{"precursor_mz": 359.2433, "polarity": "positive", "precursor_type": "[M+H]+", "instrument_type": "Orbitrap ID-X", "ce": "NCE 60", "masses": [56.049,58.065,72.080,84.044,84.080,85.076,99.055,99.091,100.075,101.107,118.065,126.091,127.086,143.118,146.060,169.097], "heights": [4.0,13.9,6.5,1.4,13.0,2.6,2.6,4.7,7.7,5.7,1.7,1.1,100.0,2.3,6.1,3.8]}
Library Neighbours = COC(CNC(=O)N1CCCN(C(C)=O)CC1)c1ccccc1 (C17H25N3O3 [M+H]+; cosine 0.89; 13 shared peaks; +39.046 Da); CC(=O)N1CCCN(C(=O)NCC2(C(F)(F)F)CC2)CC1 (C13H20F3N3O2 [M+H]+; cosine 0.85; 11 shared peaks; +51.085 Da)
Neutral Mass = 358.2369
Formula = C20H30N4O2
Fragments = 127.086 C6H11N2O+, 100.075 C5H10NO+, 84.080 C5H10N+, 72.080 C4H10N+, 58.065 C3H8N+
Groups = amide; tertiary amine; urea; benzene ring; pyrrolidine
Smiles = CC(=O)N1CCCN(C(=O)NCC(c2ccccc2)N2CCCC2)CC1
